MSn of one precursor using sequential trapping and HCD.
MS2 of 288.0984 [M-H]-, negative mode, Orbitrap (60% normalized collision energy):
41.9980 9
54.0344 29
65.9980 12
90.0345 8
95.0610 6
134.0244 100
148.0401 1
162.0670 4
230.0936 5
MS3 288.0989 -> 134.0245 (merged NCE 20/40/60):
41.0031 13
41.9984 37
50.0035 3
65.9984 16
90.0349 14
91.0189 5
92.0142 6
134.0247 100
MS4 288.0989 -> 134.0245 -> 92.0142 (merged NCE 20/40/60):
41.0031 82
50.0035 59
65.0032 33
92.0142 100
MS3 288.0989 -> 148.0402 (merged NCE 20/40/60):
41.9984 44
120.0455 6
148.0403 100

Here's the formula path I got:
C14H14N3O4- -(C7H10N2O2)-> C7H4NO2- -(C2H2O)-> C5H2NO-
C14H14N3O4- -(C6H8N2O2)-> C8H6NO2-
Formula: C14H15N3O4
Smiles: Cc1cc(C(=O)Nc2cccc(OCC(=O)O)c2)n(C)n1
